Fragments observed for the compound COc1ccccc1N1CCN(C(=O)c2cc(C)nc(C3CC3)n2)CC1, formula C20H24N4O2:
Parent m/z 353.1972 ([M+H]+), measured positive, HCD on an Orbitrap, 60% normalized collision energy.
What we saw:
strong (>30%): 133.076 [C8H9N2+]
medium (5-30%): 68.049 [C4H6N+] 92.049 [C6H6N+] 120.044 [C7H6NO+] 121.052 [C7H7NO+] 150.091 [C9H12NO+] 160.087 [C9H10N3+] 200.118 [C12H14N3+] 204.113 [C11H14N3O+] 230.129 [C13H16N3O+]
weak (<5%): 45.033 66.034 [C4H4N+] 107.060 [C6H7N2+] 118.065 [C8H8N+] 135.092 [C8H11N2+] 173.108 [C11H13N2+] 177.103 [C10H13N2O+] 187.087 [C11H11N2O+] 250.098 310.156 [C18H20N3O2+]
